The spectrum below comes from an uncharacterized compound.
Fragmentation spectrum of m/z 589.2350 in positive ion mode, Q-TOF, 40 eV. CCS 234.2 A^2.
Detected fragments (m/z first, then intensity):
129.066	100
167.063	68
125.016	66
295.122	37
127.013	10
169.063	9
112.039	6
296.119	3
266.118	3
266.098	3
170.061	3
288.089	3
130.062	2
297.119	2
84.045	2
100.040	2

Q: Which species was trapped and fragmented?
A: [2M+H]+
Q: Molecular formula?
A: C15H19ClN2O2
Q: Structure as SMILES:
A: CC(C)C(NC(=O)C1CNC(=O)C1)c1ccccc1Cl
